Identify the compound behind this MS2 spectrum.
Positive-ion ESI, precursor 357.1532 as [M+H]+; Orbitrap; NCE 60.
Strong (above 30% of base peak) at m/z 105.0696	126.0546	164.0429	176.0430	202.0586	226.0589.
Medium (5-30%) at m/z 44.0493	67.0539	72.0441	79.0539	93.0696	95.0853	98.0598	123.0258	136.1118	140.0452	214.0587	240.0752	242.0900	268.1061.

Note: [M+H]+ assumed; M = 357.1532 - 1.0073 = 356.1459 Da.
Taking C16H19F3N4O2 from the 39 candidates at 5 ppm (-0.2 ppm error, RDBE 8).
Taking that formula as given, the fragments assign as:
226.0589 C10H7F3N3+, loss of C6H13NO2
202.0586 C8H7F3N3+, loss of C8H13NO2
176.0430 C6H5F3N3+, loss of C10H15NO2
164.0429 C5H5F3N3+, loss of C11H15NO2
126.0546 C6H8NO2+, loss of C10H12F3N3
105.0696 C8H9+, loss of C8H11F3N4O2
72.0441 C3H6NO+, loss of C13H14F3N3O
67.0539 C5H7+, loss of C11H13F3N4O2
44.0493 C2H6N+, loss of C14H14F3N3O2
Everything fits CN1CC2(CC3CCC(C2)N3c2nccc(C(F)(F)F)n2)OCC1=O, a C16H19F3N4O2 molecule.
